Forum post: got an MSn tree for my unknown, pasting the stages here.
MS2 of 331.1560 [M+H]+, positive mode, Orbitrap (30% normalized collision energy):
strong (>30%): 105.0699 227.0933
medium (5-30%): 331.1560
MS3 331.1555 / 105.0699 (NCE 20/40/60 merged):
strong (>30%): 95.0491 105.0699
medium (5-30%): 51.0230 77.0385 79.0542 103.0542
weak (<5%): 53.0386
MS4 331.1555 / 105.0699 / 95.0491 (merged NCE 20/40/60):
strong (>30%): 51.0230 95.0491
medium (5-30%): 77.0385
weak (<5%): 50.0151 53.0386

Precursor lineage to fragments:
C20H19N4O+, minus C12H10N4O gives C8H9+
{"formula": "C20H18N4O", "smiles": "CC(Nc1ncnc2[nH]c(-c3ccc(O)cc3)cc12)c1ccccc1"}
